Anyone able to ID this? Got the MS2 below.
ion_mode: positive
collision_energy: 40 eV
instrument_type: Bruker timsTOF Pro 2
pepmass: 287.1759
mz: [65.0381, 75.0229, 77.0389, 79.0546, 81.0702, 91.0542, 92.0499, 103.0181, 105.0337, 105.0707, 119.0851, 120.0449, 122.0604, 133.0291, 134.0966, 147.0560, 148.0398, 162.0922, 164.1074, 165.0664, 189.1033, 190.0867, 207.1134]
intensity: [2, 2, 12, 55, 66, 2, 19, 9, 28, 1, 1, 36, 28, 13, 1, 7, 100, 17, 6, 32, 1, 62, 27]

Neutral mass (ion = [M+H]+): 287.1759 - 1.0073 = 286.1686 Da.
10 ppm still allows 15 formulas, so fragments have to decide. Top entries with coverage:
C10H22N8S -0.7 ppm, 63%
C17H22N2O2 +1.7 ppm, 100%
C12H23ClN6 +4.7 ppm, 66%
Of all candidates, C17H22N2O2 explains the product ions best (+1.7 ppm, RDBE 8).
Assign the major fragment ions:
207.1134 C11H15N2O2+, loss of C6H8
190.0867 C11H12NO2+, loss of C6H11N
165.0664 C8H9N2O2+, loss of C9H14
148.0398 C8H6NO2+, loss of C9H17N
122.0604 C7H8NO+, loss of C10H15NO
120.0449 C7H6NO+, loss of C10H17NO
105.0337 C7H5O+, loss of C10H18N2O; benzoyl
81.0702 C6H9+, loss of C11H14N2O2
79.0546 C6H7+, loss of C11H16N2O2
Fragmentation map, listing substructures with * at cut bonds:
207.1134 *NC(=O)c1cccc(C(=O)NCCC)c1
190.0867 *C(=O)c1cccc(C(=O)NCCC)c1
165.0664 *NC(=O)c1cccc(C(=O)N*)c1
122.0604 *C(=O)NC1CC=CCC1
Match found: C17H22N2O2 / CCCNC(=O)c1cccc(C(=O)NC2CC=CCC2)c1
